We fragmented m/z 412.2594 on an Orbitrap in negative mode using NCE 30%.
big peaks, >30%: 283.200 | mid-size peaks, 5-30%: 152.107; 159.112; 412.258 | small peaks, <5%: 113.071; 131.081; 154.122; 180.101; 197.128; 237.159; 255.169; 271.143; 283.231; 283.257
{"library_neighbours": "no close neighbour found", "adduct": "[M-H]-", "formula": "C24H35N3O3", "class": "Carboxylic acids and derivatives / Amino acids, peptides, and analogues", "smiles": "C(CCOCC)NC(=O)C(Cc1c[nH]c2ccccc12)NC(=O)C1CCC(C)CC1", "name": "N-(3-ETHOXYPROPYL)-3-(1H-INDOL-3-YL)-2-[(4-METHYLCYCLOHEXYL)FORMAMIDO]PROPANAMIDE"}
